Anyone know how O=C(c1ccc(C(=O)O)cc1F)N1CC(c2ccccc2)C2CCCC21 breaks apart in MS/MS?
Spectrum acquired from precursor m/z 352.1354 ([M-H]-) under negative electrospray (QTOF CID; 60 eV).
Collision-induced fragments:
{"m_z": [75.0244, 116.0499, 143.0364, 170.0608, 184.0757, 192.0809, 216.0820, 218.0973, 220.0767, 238.1235, 244.0782, 246.0926],
 "abundance": [83, 36, 10, 18, 22, 12, 32, 13, 100, 15, 11, 26],
 "annotation": ["C6H3-", "C8H6N-", "C9H5NO-", "C11H8NO-", "C12H10NO-", "", "", "", "C15H10NO-", "", "C14H11FNO2-", "C17H12NO-"]}
CCS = 195.0
